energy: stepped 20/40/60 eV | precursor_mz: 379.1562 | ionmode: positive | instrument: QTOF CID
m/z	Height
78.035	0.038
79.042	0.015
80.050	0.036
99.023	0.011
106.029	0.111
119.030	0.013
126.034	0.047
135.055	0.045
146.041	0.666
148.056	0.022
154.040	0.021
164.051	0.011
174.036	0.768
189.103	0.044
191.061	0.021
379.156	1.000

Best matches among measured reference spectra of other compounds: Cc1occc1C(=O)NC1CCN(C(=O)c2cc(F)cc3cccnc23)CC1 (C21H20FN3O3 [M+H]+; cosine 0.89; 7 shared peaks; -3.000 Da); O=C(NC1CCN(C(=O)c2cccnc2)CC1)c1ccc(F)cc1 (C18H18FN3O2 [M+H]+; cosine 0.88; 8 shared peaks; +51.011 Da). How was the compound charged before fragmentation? [M+H]+. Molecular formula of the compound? C21H19FN4O2. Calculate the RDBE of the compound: 14. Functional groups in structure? amide, benzene ring, pyridine, piperidine, aryl fluoride. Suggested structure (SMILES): O=C(NC1CCN(C(=O)c2ccncc2)CC1)c1cnc2ccc(F)cc2c1.
